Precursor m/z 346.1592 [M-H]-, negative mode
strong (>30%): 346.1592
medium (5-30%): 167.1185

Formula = C18H25N3O2S
Smiles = CCCCC(CC)C(=O)Nc1nnc(Cc2ccc(OC)cc2)s1
Instrument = Orbitrap ID-X
Collision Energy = NCE 20%
